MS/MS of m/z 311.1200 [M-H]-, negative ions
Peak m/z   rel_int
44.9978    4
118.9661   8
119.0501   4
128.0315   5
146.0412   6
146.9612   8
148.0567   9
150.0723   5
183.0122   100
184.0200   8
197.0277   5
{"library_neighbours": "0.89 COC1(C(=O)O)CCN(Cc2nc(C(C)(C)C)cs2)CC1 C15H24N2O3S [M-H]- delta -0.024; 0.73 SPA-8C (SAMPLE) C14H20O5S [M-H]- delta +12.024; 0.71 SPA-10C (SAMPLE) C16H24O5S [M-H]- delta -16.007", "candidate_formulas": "C18H17FN2O2 (-0.4 ppm), C8H15F3N8O2 (+0.9 ppm), C11H17FN8S (-2.6 ppm), C11H14F2N8O (+4.5 ppm); 22 CHNOPSFCl formulas within 5 ppm", "formula": "C18H17FN2O2", "fragments": "150.0723 C9H9FN-; 148.0567 C9H7FN-; 146.0412 C9H5FN-; 119.0501 C8H7O-", "instrument": "Orbitrap ID-X", "collision_energy": "NCE 60%"}
